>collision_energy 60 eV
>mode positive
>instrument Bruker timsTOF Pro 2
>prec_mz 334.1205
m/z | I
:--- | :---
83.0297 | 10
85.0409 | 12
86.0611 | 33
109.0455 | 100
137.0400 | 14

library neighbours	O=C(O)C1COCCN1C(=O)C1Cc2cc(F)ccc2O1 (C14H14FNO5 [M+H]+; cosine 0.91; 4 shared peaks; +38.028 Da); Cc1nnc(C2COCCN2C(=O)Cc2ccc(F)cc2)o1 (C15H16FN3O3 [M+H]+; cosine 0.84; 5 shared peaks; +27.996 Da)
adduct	[M+H]+
candidate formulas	C16H16FN3O4 (+2.2 ppm), C13H20FN3O4S (-7.9 ppm), C13H17F6NO2 (-9.4 ppm); 70 CHNOPSFCl formulas within 10 ppm
formula	C16H16FN3O4
fragments	137.0400 C8H6FO+, 109.0455 C7H6F+, 86.0611 C4H8NO+, 85.0409 C3H5N2O+, 83.0297 C5H4F+
diagnostic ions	109.0455 = fluorobenzyl
smiles	Cc1nnc(C2COCCN2C(=O)C2Cc3cc(F)ccc3O2)o1
